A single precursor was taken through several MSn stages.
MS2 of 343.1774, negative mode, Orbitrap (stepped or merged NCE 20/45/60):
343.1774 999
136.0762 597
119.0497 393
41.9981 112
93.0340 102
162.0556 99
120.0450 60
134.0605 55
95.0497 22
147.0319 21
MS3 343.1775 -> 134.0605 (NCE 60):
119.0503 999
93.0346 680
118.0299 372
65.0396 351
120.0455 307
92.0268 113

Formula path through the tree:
C18H23N4O3- -(C10H15N3O2)-> C8H8NO-
Q: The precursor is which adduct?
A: [M-H]-
Q: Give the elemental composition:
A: C18H24N4O3
Q: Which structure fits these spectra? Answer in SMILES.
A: Cc1c(C2OCCC2NC(=O)NC(C)c2cccc(O)c2)cnn1C
